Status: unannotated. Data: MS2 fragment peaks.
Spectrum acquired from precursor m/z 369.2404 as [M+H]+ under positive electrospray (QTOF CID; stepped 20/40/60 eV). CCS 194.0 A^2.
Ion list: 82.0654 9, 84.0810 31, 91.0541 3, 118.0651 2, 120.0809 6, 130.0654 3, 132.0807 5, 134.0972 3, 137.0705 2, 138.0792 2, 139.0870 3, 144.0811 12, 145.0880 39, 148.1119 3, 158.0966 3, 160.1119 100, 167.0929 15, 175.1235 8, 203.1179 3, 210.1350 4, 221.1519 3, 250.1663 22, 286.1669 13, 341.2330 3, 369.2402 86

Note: [M+H]+ assumed; M = 369.2404 - 1.0073 = 368.2331 Da.
35 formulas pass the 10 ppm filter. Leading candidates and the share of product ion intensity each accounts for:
C17H29FN6O2 -1.3 ppm, 96%
C20H28N6O +1.8 ppm, 100%
C18H33N4O2P -2.7 ppm, 100%
Fragment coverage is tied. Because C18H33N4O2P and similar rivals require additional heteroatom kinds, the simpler C20H28N6O is chosen (+1.8 ppm; RDBE 10).
Fragment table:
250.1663 C12H20N5O+, loss of C8H9N
167.0929 C7H11N4O+, loss of C13H18N2
160.1119 C11H14N+, loss of C9H15N5O
145.0880 C10H11N+, loss of C10H18N5O
84.0810 C5H10N+, loss of C15H19N5O; tetrahydropyridinium (piperidine type)
Result: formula C20H28N6O, SMILES Cc1c(C(=O)N2Cc3ccccc3N(C)CC2C)nnn1C1CCNCC1
